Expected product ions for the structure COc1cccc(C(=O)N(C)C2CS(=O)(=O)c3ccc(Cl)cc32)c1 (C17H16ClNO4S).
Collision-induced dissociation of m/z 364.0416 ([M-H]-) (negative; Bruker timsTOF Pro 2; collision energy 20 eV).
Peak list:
mass,INTENSITY,Ion
107.050,0.12,C7H7O-
192.022,0.74,C10H7ClNO-
248.072,0.02,C16H10NO2-
252.060,0.15,C16H11ClN-
264.103,0.08,C17H14NO2-
282.070,1.00,C17H13ClNO-
285.057,0.14,C16H13O3S-
300.081,1.00,C17H15ClNO2-
364.041,0.24,C17H15ClNO4S-
